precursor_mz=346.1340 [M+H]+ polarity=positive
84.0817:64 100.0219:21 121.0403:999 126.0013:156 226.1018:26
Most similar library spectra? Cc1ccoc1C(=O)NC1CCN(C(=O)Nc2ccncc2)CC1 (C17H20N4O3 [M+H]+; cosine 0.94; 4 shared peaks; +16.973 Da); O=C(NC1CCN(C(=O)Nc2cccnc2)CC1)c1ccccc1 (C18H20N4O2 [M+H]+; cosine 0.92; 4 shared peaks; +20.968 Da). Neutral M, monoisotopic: 345.1259. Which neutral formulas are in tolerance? C14H13F2N9 (+1.5 ppm), C16H19N5O2S (+2.3 ppm), C13H17F6N3O (-2.5 ppm), C12H19N5O7 (-5.0 ppm), C17H20N3O3P (+7.2 ppm); 67 CHNOPSFCl formulas within 10 ppm. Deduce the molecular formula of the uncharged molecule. C16H19N5O2S. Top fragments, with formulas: 126.0013 C5H4NOS+, 121.0403 C6H5N2O+, 84.0817 C5H10N+. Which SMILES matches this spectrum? Cc1ncsc1C(=O)NC1CCN(C(=O)Nc2ccncc2)CC1. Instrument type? Bruker timsTOF Pro 2. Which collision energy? 40 eV. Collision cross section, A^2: 187.2.
